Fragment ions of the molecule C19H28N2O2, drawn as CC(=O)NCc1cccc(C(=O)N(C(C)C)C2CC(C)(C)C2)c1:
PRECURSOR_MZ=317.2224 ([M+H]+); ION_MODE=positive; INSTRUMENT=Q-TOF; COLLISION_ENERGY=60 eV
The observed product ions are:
mass 77.0393; h 21 / mass 79.0546; h 22 / mass 91.0549; h 92 / mass 106.0655; h 100 / mass 116.0508; h 15 / mass 119.0500; h 46 / mass 134.0608; h 47 / mass 176.0718; h 17
